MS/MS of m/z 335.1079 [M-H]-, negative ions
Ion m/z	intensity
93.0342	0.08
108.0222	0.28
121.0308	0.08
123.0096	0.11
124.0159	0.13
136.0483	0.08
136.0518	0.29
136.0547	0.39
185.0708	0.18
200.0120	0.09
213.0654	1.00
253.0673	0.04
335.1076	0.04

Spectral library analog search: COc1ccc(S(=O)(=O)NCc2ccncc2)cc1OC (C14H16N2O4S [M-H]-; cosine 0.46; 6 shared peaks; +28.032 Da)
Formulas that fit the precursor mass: C15H18FN4O2P (+0.1 ppm), C16H20N2O4S (+2.4 ppm), C8H19ClF2N6O4 (+8.1 ppm), C12H13F5N6 (+8.9 ppm), C12H22FN4O2PS (-9.9 ppm); 79 CHNOPSFCl formulas within 10 ppm
Neutral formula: C16H20N2O4S
Major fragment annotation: 136.0518 C8H8O2-
Functional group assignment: sulfonamide, benzene ring, pyridine
What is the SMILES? CCOc1ccc(S(=O)(=O)NCc2ccccn2)cc1OCC
Give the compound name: 3,4-diethoxy-N-[(pyridin-2-yl)methyl]benzene-1-sulfonamide
Instrument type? Bruker timsTOF Pro 2
Which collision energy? 40 eV
CCS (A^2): 184.0
